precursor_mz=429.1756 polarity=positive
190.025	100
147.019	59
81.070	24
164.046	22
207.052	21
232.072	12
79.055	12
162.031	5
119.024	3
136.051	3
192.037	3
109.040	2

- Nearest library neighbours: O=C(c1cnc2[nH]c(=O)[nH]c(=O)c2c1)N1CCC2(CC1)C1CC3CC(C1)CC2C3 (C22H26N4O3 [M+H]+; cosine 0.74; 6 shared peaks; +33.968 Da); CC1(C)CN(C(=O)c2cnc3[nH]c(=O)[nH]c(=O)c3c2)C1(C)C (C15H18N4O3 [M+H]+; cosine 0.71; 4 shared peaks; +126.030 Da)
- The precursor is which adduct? [M+H]+
- Possible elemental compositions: C12H23F3N10O2S (+1.2 ppm), C30H21FN2 (-1.3 ppm), C19H23F3N4O4 (+2.8 ppm), C16H27ClF6N2O2 (+4.2 ppm); 175 CHNOPSFCl formulas within 10 ppm
- Predicted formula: C19H23F3N4O4
- Which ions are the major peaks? 232.072 C11H10N3O3+; 207.052 C8H7N4O3+; 164.046 C7H6N3O2+; 147.019 C7H3N2O2+; 81.070 C6H9+; 79.055 C6H7+
- Double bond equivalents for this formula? 9
- Candidate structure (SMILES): FC(F)(F)COC1CCCC(NC(=O)c2cnc3c(c2)c(=O)[nH]c(=O)n3CCC)C1
- MS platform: Bruker timsTOF Pro 2
- Which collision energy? 60 eV
- Collision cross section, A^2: 198.5
